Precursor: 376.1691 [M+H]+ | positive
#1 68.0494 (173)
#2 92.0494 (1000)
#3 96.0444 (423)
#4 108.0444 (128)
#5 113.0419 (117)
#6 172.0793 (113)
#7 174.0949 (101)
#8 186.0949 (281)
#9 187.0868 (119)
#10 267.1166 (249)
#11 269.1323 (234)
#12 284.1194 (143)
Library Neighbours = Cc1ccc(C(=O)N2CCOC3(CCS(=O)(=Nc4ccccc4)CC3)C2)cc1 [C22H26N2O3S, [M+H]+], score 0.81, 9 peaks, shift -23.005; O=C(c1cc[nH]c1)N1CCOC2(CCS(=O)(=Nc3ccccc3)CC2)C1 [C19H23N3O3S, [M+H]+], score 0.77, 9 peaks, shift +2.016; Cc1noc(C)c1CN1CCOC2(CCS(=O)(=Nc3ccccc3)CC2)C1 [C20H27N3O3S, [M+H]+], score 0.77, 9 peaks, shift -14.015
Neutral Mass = 375.1617
Formula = C19H25N3O3S
Smiles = Cc1nocc1CN1CCOC2(CCS(=O)(=Nc3ccccc3)CC2)C1
Instrument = Orbitrap ID-X
Collision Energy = NCE 30%
